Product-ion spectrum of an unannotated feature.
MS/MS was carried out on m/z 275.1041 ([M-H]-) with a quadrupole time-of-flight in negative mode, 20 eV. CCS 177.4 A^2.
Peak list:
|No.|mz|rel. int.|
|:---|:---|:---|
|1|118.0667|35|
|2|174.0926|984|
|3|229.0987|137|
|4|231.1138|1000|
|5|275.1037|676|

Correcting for [M-H]-, the parent compound comes out at 275.1041 + 1.0073 = 276.1114 Da.
23 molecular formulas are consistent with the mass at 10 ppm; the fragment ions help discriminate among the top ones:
C14H16N2O4 +1.3 ppm, 100%
C9H17ClN6O2 +4.4 ppm, 100%
C8H17N6O3P +5.1 ppm, 100%
Tie-break: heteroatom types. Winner C14H16N2O4 (+1.3 ppm, RDBE 8); runner-up C9H17ClN6O2 needs more element kinds.
Fragments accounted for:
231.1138 C13H15N2O2-, loss of carbon dioxide (CO2)
229.0987 C13H13N2O2-, loss of formic acid (or H2O + CO) (CH2O2)
174.0926 C11H12NO-, loss of C3H3NO3
118.0667 C8H8N-, loss of C6H7NO4
Fragment-to-structure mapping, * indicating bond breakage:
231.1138 *CNC(=O)c1ccc2c(c1)CCN2C(=O)CC
229.0987 *CNC(=O)c1ccc2c(c1)CCN2C(=O)CC
174.0926 *c1ccc2c(c1)CCN2C(=O)CC
118.0667 *c1ccc2c(c1)CCN2*
Hence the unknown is O=C(CC)N1CCc2cc(C(=O)NCC(=O)O)ccc21, corresponding to C14H16N2O4.
